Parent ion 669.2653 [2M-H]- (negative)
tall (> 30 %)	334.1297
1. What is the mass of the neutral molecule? 335.1369
2. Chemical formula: C17H21NO6
3. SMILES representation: O1CCCOc2cc(CCC(=O)N3CCOCC3C(=O)O)ccc21
4. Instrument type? Bruker timsTOF Pro 2
5. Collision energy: 20 eV
6. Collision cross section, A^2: 242.7
